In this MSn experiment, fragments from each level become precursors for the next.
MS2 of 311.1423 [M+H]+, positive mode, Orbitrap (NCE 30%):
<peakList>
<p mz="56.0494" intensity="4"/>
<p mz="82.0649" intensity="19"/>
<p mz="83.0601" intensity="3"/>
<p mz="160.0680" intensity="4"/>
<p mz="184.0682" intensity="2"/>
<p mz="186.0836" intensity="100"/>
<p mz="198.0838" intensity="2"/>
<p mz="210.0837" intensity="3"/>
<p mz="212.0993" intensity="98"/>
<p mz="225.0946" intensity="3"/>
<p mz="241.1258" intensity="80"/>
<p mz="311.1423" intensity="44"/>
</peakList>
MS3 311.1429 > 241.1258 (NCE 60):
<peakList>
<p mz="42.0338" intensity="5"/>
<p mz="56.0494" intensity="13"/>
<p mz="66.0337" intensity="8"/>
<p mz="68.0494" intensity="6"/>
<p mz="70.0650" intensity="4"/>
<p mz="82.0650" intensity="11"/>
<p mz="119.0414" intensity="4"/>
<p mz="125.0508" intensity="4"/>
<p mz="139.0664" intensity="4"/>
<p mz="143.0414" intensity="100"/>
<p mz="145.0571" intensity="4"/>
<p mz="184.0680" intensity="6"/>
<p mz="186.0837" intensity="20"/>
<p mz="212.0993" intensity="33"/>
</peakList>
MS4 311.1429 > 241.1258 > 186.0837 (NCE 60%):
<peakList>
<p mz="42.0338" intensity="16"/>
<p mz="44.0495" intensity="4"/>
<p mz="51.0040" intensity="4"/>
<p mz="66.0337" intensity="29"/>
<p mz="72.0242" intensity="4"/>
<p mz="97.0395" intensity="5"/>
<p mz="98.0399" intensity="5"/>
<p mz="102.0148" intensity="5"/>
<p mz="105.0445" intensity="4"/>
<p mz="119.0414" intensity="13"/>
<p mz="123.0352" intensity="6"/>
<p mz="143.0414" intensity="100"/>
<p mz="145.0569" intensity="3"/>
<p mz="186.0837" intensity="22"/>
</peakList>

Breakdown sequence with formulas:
C13H17F2N6O+ -(C2H2N2O)-> C11H15F2N4+ -(C3H5N)-> C8H10F2N3+
FORMULA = C13H16F2N6O
SMILES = Cc1nc(C(F)F)cc(N2CCN(Cc3ncon3)CC2)n1
